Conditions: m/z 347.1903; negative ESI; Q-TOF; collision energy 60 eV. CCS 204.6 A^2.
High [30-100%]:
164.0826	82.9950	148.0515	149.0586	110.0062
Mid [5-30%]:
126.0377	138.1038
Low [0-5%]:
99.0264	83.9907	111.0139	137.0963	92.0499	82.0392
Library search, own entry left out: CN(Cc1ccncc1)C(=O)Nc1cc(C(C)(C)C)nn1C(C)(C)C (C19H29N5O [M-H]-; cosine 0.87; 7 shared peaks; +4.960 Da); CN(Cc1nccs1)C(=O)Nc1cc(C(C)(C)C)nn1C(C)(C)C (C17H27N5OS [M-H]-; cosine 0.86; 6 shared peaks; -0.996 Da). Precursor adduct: [M-H]-. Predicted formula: C18H28N4OS. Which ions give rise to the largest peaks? 164.0826 C8H10N3O-; 138.1038 C7H12N3-; 126.0377 C6H8NS-; 110.0062 C5H4NS-; 82.9950 C4H3S-. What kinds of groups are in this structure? urea; thiophene; pyrazole. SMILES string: CN(Cc1cccs1)C(=O)Nc1cc(C(C)(C)C)nn1C(C)(C)C.
